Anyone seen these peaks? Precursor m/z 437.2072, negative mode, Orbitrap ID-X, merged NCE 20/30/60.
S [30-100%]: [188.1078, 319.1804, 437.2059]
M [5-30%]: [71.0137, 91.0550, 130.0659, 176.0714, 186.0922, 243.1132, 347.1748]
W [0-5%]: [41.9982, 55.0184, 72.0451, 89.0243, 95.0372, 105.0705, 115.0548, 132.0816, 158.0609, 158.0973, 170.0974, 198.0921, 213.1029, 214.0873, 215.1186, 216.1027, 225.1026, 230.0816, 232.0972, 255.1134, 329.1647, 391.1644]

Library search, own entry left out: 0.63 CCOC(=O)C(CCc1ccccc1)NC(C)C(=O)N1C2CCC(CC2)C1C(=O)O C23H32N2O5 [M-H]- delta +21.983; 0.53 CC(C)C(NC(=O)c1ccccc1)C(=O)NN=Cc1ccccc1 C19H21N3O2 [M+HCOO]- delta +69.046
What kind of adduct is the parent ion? [M-H]-
Anyone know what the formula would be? C25H30N2O5
Fragmentation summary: 347.1748 C22H23N2O2-, 319.1804 C21H23N2O-, 243.1132 C14H15N2O2-, 188.1078 C12H14NO-, 186.0922 C12H12NO-, 176.0714 C10H10NO2-, 130.0659 C9H8N-, 91.0550 C7H7-
What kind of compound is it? Amino acids, peptides, and analogues
Inferred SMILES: CCOC(=O)C(CCc1ccccc1)NC(C)C(=O)N1Cc2ccccc2CC1C(=O)O
Identified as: quinapril
